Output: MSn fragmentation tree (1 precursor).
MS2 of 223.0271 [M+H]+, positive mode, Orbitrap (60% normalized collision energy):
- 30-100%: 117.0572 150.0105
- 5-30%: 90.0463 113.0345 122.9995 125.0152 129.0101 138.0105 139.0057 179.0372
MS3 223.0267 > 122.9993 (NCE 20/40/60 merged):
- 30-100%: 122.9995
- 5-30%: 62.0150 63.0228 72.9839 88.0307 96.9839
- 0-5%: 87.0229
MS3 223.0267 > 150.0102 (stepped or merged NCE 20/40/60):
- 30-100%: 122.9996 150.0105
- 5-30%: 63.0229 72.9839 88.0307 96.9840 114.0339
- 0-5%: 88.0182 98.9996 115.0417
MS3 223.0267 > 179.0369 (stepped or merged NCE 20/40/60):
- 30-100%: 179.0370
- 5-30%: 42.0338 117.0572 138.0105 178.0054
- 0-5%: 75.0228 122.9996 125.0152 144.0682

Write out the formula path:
C10H8ClN2O2+ -(CO2)-> C9H8ClN2+
Formula	C10H7ClN2O2
Smiles	O=C(O)c1cncn1-c1ccccc1Cl
